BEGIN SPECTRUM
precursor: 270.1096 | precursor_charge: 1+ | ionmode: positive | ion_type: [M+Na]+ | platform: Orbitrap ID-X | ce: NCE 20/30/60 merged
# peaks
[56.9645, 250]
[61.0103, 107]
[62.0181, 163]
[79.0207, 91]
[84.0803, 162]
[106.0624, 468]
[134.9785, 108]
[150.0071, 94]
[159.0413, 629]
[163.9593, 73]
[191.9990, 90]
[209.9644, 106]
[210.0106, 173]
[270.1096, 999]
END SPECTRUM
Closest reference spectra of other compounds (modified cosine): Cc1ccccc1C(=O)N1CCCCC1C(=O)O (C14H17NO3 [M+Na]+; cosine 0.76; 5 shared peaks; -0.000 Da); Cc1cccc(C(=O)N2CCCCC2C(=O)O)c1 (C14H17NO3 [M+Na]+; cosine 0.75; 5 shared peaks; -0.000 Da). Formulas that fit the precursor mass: C12H19F2NS (-1.0 ppm), C14H17NO3 (-1.9 ppm), C7H17N7OS (-4.7 ppm); 7 CHNOPSFCl formulas within 5 ppm. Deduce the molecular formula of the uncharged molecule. C14H17NO3. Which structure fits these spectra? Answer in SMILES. Cc1ccc(C(=O)N2CCCCC2C(=O)O)cc1. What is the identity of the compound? 1-(4-METHYLBENZOYL)PIPERIDINE-2-CARBOXYLIC ACID.
